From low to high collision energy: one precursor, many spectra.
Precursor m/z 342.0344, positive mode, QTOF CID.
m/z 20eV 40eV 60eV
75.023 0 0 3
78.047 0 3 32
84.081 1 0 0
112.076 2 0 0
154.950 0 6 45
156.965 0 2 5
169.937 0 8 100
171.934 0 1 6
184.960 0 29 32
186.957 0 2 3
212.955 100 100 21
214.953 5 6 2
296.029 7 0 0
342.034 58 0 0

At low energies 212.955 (C8H6BrO2+) dominates the spectrum; 169.937 (C6H3BrO+) does so at high energies.
Q: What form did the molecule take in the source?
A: [M+H]+
Q: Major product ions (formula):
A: 212.955 C8H6BrO2+; 184.960 C7H6BrO+; 169.937 C6H3BrO+; 154.950 C6H4Br+; 78.047 C6H6+
Q: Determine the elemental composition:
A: C14H16BrNO4
Q: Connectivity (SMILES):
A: COc1ccc(Br)c(C(=O)N2CCC(C)(C(=O)O)C2)c1
